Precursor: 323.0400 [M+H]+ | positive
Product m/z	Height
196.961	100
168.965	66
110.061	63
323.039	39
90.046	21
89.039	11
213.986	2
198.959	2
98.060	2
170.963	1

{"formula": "C14H15BrN2O2", "groups": "amide; benzene ring; aryl bromide", "smiles": "Cc1cc(Br)cc(C(=O)NCc2nc(C)c(C)o2)c1", "instrument": "Bruker timsTOF Pro 2", "collision_energy": "20/40/60 eV combined", "ccs": "171.6"}
